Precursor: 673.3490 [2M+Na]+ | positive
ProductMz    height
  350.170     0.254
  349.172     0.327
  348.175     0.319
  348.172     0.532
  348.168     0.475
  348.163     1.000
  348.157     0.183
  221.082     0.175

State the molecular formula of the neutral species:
C19H23N3O2
Fragment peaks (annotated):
348.168 C19H23N3NaO2+
MS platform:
Bruker timsTOF Pro 2
Collision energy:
20 eV
CCS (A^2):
247.6
